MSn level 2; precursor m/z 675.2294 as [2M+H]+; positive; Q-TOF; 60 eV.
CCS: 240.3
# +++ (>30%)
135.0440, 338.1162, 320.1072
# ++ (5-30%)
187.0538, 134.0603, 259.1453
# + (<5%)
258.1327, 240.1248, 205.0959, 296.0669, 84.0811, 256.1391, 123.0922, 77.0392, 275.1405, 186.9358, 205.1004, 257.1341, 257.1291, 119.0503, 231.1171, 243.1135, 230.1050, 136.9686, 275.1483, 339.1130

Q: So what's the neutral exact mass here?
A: 337.1096
Q: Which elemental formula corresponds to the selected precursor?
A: C30H39N6O8S2+
Q: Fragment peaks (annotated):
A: 187.0538 C7H11N2O2S+, 135.0440 C8H7O2+, 134.0603 C8H8NO+
Q: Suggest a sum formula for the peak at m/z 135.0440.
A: C8H7O2+
Q: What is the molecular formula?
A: C15H19N3O4S
Q: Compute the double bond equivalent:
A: 8
Q: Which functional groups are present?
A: carboxylic acid, sulfonamide, benzene ring, imidazole
Q: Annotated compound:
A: 3-{[1-methyl-2-(propan-2-yl)-1H-imidazole-4-sulfonamido]methyl}benzoic acid
Q: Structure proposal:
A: CC(C)c1nc(S(=O)(=O)NCc2cccc(C(=O)O)c2)cn1C
